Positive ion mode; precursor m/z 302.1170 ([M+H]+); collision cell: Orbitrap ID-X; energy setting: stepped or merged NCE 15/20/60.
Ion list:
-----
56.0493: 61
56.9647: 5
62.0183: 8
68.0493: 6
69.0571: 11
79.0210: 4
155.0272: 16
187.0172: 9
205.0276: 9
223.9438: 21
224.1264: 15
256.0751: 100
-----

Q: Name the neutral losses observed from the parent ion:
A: C2H6O (ethanol) to 256.0751
Q: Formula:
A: C12H19N3O4S
Q: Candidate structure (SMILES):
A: CCOC(=O)c1c(S(=O)(=O)N2CCCC2)nn(C)c1C
